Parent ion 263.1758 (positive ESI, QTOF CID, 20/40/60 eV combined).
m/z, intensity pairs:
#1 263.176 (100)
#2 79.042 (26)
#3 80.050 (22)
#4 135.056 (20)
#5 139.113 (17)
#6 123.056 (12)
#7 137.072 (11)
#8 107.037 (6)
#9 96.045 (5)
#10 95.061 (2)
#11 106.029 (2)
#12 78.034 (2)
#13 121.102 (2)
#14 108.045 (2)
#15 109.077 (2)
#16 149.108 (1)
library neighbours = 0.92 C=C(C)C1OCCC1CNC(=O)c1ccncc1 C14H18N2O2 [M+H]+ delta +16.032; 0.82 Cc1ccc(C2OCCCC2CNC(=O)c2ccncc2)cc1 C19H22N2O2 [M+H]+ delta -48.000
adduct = [M+H]+
neutral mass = 262.1681
candidate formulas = C8H22N8S (-1.1 ppm), C15H22N2O2 (+1.5 ppm), C12H23FN2O3 (-2.9 ppm), C13H27O3P (-4.8 ppm), C14H27ClO2 (-5.5 ppm); 7 CHNOPSFCl formulas within 10 ppm
formula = C15H22N2O2
fragments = 139.113 C9H15O+, 135.056 C7H7N2O+, 123.056 C6H7N2O+, 80.050 C5H6N+, 79.042 C5H5N+
smiles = CC(C)(C)C1OCCC1CNC(=O)c1ccncc1
name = N-{[(2S,3R)-2-tert-butyloxolan-3-yl]methyl}pyridine-4-carboxamide
